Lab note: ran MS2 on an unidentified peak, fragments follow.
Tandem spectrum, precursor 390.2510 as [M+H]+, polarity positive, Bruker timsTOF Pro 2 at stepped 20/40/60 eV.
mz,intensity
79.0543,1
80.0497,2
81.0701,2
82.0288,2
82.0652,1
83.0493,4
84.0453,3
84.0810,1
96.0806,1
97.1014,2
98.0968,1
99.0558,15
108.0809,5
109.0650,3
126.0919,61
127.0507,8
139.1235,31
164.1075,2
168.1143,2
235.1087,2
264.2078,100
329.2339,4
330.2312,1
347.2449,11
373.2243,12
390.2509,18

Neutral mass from [M+H]+: 390.2510 - 1.0073 = 389.2437 Da.
How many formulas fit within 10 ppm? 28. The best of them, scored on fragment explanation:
C17H32FN5O4 -0.3 ppm, 97%
C18H36N3O4P -1.6 ppm, 89%
C20H31N5O3 +2.7 ppm, 99%
C15H32ClN9O +4.9 ppm, 93%
C14H32N9O2P +5.3 ppm, 98%
Result: C20H31N5O3 (+2.7 ppm, RDBE 8). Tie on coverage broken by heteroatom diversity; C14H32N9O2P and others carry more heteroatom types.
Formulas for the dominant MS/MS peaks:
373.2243 C20H29N4O3+, loss of ammonia (H3N)
264.2078 C15H26N3O+, loss of C5H6N2O2
139.1235 C8H15N2+, loss of C12H17N3O3
126.0919 C7H12NO+, loss of C13H20N4O2
99.0558 C4H7N2O+, loss of C16H25N3O2
Bond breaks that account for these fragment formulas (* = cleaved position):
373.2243 *C(=O)NC1(C(=O)N2CCCC(Cc3nc(C4CCCCCC4)no3)C2)CC1
264.2078 *N1CCCC(Cc2nc(C3CCCCCC3)no2)C1
126.0919 *CC1CCCN(C(*)=O)C1
99.0558 *C1(NC(N)=O)CC1
Note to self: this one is NC(=O)NC1(C(=O)N2CCCC(Cc3nc(C4CCCCCC4)no3)C2)CC1, C20H31N5O3.
